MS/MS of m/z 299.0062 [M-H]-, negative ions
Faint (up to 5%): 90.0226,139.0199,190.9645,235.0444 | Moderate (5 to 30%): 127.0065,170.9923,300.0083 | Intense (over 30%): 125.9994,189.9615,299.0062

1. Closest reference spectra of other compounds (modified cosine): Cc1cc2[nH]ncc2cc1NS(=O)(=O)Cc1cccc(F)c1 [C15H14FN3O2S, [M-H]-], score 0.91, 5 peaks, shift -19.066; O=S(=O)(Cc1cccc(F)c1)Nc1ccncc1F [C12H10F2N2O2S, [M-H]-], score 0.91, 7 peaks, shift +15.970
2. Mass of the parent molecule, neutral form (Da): 300.0136
3. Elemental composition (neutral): C12H10ClFN2O2S
4. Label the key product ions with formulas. 189.9615 C5H3ClN2O2S-, 170.9923 C7H4FO2S-, 90.0226 C5H2N2-
5. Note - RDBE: 8
6. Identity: N-(4-chloropyridin-2-yl)-1-(3-fluorophenyl)methanesulfonamide
7. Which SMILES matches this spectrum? O=S(=O)(Cc1cccc(F)c1)Nc1cc(Cl)ccn1
8. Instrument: Bruker timsTOF Pro 2
9. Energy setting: 20 eV
10. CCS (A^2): 161.5
